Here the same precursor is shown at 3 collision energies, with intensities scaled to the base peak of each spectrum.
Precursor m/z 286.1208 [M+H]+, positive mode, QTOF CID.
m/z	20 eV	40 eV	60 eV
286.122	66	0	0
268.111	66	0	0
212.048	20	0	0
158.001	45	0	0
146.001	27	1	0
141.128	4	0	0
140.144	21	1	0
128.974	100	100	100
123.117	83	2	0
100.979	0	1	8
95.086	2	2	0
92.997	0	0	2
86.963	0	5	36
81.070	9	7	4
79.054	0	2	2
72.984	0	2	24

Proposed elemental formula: C14H20ClNO3. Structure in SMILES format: CC(C)CC1(CO)CCCN1C(=O)c1ccoc1Cl.
